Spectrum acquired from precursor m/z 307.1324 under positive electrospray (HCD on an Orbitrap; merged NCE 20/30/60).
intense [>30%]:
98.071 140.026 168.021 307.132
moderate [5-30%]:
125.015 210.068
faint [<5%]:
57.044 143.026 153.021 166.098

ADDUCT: [M+H]+
FORMULA: C15H19ClN4O
SMILES: Cc1nc(C)n(C(C)CC(=O)Nc2cc(Cl)ccc2C)n1
